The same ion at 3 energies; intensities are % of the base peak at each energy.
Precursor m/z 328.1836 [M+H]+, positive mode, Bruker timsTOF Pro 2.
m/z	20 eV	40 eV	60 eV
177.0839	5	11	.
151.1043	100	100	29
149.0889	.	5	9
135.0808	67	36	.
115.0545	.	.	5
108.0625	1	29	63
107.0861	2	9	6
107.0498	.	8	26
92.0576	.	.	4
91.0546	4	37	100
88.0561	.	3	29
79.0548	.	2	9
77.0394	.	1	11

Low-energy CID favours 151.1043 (C6H13F2N2+), whereas high-energy CID favours 91.0546 (C7H7+).
Fragments: 177.0839 C7H11F2N2O+, 151.1043 C6H13F2N2+, 135.0808 C9H11O+, 108.0625 C4H8F2N+, 91.0546 C7H7+, 88.0561 C4H7FN+
Formula: C16H23F2N3O2
Smiles: FC(F)CN1CCN(C(=O)NCc2ccccc2OCC)CC1
